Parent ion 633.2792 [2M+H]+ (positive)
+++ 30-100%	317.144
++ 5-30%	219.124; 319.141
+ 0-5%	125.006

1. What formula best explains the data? C16H20N4OS
2. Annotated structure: Cc1ccsc1C(=O)N1CCC(c2nnc3n2CCC3)CC1
3. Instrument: Bruker timsTOF Pro 2
4. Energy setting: 40 eV
5. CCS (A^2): 242.1
